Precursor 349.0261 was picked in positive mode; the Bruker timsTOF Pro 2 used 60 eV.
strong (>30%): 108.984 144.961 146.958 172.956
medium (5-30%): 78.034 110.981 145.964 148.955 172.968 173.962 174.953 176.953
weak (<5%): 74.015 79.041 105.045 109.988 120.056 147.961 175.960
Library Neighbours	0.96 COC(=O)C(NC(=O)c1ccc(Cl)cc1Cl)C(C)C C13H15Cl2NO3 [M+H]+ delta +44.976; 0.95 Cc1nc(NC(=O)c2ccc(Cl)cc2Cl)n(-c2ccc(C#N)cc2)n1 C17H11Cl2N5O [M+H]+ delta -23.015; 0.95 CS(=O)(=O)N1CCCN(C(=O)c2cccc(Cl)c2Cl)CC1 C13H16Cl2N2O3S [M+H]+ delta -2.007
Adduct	[M+H]+
Candidate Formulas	C19H9O5P (+0.2 ppm), C8H9ClF4N6OS (+1.4 ppm), C15H10Cl2N4O2 (+2.1 ppm); 144 CHNOPSFCl formulas within 10 ppm
Formula	C15H10Cl2N4O2
Fragments	172.956 C7H3Cl2O+, 144.961 C6H3Cl2+, 108.984 C6H2Cl+
Smiles	O=C(NCc1nc(-c2ccccn2)no1)c1ccc(Cl)c(Cl)c1
